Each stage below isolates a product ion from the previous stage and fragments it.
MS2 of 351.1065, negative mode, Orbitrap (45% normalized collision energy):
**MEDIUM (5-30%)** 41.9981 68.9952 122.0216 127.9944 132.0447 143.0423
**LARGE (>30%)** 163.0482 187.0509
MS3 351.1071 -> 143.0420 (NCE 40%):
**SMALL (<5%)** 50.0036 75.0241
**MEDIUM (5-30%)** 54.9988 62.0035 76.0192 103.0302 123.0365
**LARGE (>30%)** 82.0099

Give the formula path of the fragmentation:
C16H14F3N4O2- -(C10H9FN2O2)-> C6H5F2N2-
1. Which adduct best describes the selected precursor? [M-H]-
2. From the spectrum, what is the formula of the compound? C16H15F3N4O2
3. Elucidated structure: Cc1nn(CC(F)(F)F)cc1C(=O)Nc1ccc2c(c1)C(=O)NCC2
